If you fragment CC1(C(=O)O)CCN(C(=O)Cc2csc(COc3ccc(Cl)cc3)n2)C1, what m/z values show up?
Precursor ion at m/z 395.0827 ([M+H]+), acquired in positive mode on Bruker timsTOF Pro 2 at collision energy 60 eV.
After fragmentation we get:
82.0652 ... 18%
84.0808 ... 84%
110.0062 ... 36%
111.0141 ... 100%
112.0760 ... 38%
130.0871 ... 22%
139.0091 ... 12%
